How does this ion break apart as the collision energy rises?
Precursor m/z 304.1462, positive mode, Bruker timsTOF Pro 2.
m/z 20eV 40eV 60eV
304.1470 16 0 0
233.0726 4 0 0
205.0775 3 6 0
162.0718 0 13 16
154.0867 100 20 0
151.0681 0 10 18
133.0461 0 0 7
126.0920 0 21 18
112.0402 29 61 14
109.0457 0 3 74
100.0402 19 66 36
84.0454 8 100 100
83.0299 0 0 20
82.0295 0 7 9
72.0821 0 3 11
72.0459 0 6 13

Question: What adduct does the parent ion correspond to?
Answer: [M+H]+
Question: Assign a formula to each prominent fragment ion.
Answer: 151.0681 C8H8FN2+, 126.0920 C7H12NO+, 109.0457 C7H6F+, 84.0454 C4H6NO+, 72.0821 C4H10N+, 72.0459 C3H6NO+
Question: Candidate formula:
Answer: C16H18FN3O2
Question: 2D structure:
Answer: Cc1cc(-c2noc(CCC(=O)N3CC(C)C3)n2)ccc1F
Question: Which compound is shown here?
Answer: 3-[3-(4-fluoro-3-methylphenyl)-1,2,4-oxadiazol-5-yl]-1-(3-methylazetidin-1-yl)propan-1-one
